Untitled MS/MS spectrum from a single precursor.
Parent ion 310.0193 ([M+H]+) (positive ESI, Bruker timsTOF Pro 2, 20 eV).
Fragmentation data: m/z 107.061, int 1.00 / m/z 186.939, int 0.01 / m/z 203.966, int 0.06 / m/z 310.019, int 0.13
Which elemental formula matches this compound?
C12H12BrN3O2
Any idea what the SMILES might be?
n1ccc(CCNC(=O)c2oc(Br)cc2C)cn1
